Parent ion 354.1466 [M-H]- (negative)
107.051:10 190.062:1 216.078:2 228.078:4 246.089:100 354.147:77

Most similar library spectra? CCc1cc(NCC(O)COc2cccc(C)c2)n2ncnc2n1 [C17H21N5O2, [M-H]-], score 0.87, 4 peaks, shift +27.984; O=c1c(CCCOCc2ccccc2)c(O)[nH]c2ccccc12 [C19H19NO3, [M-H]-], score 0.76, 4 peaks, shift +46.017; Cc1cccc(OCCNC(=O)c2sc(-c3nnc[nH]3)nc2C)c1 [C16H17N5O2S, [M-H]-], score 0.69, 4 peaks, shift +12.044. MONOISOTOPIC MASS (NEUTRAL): 355.1532. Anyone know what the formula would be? C19H21N3O4. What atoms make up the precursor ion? C19H20N3O4-. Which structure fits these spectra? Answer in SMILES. c1(C)cccc(OCC(O)CNC(=O)c2ccc3c(c2)[nH]c(=O)n3C)c1. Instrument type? Bruker timsTOF Pro 2. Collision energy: 20 eV. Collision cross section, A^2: 187.4.
